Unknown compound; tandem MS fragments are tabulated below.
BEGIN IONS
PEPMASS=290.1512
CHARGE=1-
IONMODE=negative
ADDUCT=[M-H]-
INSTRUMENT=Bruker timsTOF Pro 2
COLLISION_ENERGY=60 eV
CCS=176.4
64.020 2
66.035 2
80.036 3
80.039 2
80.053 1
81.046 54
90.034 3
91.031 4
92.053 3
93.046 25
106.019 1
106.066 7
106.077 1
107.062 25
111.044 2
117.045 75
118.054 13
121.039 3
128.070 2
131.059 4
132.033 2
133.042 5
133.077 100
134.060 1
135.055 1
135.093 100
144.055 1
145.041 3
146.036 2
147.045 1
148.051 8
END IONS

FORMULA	C15H21N3O3
SMILES	CC1CCn2ncc(C(=O)NC(CC3CC3)C(=O)O)c2C1
NAME	3-cyclopropyl-2-({5-methyl-4H,5H,6H,7H-pyrazolo[1,5-a]pyridin-3-yl}formamido)propanoic acid
